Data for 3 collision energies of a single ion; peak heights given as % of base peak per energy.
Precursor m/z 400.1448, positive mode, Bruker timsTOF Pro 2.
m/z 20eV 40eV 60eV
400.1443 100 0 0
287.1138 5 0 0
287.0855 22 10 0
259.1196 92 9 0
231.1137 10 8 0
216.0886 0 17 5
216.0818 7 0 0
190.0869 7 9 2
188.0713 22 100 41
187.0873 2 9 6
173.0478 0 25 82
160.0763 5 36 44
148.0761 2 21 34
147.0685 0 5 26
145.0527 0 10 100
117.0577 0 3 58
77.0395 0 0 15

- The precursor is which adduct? [M+H]+
- Annotated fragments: 259.1196 C13H15N4O2+; 77.0395 C6H5+
- Anyone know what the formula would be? C19H21N5O3S
- Any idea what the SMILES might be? COc1ccc(-n2nnc(C(=O)N3CCOCC3c3nc(C)cs3)c2C)cc1
